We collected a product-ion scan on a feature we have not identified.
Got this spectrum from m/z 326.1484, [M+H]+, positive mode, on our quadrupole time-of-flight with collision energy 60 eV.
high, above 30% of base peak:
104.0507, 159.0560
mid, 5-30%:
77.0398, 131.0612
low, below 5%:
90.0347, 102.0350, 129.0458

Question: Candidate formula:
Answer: C16H18F3N3O
Question: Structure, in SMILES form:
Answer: Cn1nc(C(=O)N2CCCCCC2C(F)(F)F)c2ccccc21
